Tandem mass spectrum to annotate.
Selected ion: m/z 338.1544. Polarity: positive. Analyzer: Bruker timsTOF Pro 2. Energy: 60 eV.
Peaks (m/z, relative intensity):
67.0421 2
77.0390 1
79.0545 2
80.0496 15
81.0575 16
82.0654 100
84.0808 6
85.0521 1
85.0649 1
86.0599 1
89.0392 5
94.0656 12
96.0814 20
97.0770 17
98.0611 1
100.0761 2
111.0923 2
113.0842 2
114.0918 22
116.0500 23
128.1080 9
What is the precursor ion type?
[M+H]+
Give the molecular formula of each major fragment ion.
116.0500 C8H6N+; 114.0918 C6H12NO+; 97.0770 C5H9N2+; 96.0814 C6H10N+; 94.0656 C6H8N+; 82.0654 C5H8N+; 81.0575 C5H7N+; 80.0496 C5H6N+
Loss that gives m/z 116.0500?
C8H18N2O3S
Formula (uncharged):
C16H23N3O3S
DBE:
7
Structural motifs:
methoxy, tertiary amine, nitrile, sulfonamide, benzene ring, pyrrolidine
Molecular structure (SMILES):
COC1CC(CN(C)S(=O)(=O)c2cc(C#N)ccc2C)N(C)C1
